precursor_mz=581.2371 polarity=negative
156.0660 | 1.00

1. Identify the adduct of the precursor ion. [2M-H]-
2. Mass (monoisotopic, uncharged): 291.1219
3. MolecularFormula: C14H17N3O4
4. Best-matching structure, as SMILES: Cc1cnccc1NC(=O)N1CC2COCC2(C(=O)O)C1
5. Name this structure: rac-(3aR,6aR)-5-[(3-methylpyridin-4-yl)carbamoyl]-hexahydro-1H-furo[3,4-c]pyrrole-3a-carboxylic acid
6. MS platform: Bruker timsTOF Pro 2
7. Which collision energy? 60 eV
8. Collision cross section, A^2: 231.6
